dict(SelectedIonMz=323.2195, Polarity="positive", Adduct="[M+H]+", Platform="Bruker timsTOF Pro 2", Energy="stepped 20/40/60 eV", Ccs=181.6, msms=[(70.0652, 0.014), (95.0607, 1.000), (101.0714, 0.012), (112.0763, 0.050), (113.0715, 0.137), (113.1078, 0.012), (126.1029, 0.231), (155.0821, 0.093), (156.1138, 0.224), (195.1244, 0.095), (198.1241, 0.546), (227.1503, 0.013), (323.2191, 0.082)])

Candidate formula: C15H26N6O2. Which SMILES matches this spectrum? N1(CCNC(=O)N(C)Cc2cnn(C)c2)CCN(C(C)=O)CC1.
